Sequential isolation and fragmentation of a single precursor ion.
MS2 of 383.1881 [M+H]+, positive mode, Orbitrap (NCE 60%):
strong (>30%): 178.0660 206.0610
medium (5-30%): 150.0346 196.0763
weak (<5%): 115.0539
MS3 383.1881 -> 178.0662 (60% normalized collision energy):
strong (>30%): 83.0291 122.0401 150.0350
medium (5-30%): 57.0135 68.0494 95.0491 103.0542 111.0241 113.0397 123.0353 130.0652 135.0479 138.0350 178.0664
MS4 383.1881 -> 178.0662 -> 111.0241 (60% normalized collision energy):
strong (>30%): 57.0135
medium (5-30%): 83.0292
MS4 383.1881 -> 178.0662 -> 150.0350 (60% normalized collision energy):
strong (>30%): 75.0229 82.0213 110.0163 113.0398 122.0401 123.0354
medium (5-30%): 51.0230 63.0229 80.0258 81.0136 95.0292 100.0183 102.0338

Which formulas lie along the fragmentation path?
C21H24FN4O2+ -(C11H15N3O)-> C10H9FNO+ -(C2H4)-> C8H5FNO+
Give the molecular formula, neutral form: C21H23FN4O2. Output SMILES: Cc1ccncc1N1CCN(C(=O)c2cc(N3CCCC3=O)ccc2F)CC1. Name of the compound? 1-{4-fluoro-3-[4-(4-methylpyridin-3-yl)piperazine-1-carbonyl]phenyl}pyrrolidin-2-one.
